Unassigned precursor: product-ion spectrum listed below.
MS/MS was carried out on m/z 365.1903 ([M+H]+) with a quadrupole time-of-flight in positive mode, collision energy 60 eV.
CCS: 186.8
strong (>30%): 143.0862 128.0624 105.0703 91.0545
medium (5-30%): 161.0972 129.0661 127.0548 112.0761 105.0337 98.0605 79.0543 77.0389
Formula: C19H28N2O3S
Smiles: CC(CCC(=O)N1CCOC2(CCS(=N)(=O)CC2)C1)c1ccccc1
